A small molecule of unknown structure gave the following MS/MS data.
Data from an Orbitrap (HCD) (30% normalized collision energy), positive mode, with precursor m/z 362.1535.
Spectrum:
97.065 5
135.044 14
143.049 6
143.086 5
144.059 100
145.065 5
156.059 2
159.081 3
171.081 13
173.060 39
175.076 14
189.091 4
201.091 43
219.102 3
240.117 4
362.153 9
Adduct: [M+H]+
Formula: C18H23N3O3S
Groups: aniline nitrogen; benzene ring
Smiles: CCCc1nsc(NCC2(c3ccc4c(c3)OCO4)CCOCC2)n1
